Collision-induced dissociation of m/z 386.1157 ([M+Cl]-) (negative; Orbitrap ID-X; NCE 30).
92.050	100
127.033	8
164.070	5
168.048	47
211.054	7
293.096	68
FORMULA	C16H22ClN5O2
FRAGMENTS	92.050 C6H6N-
